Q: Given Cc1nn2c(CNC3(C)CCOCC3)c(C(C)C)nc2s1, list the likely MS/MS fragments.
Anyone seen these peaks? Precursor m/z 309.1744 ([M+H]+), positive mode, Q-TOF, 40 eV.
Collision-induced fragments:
mz[101.017]=8
mz[114.038]=3
mz[126.026]=3
mz[140.029]=17 (C5H6N3S+)
mz[141.049]=10
mz[182.076]=100 (C8H12N3S+)
